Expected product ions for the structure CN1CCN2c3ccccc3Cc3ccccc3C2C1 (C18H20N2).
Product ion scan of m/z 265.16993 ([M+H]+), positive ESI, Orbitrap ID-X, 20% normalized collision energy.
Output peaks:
58.06502 8 C3H8N+
208.11266 10 C15H14N+
263.15503 4
265.17081 100 C18H21N2+
